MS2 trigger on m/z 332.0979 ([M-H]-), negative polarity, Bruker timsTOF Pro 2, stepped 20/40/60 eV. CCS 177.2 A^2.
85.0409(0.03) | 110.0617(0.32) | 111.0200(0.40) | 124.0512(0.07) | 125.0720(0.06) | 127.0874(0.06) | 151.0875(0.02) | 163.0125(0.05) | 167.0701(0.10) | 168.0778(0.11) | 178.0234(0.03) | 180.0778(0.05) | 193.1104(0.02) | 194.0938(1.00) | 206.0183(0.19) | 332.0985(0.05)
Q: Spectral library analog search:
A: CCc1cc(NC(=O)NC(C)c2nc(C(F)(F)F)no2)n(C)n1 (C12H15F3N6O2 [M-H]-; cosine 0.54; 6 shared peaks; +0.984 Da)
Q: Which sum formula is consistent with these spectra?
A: C12H14F3N5O3
Q: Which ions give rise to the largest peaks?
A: 194.0938 C9H12N3O2-; 111.0200 C4H3N2O2-; 110.0617 C6H8NO-
Q: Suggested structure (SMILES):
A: N(C(=O)NC(C)c1nc(C(F)(F)F)no1)c1cc(C(C)C)on1
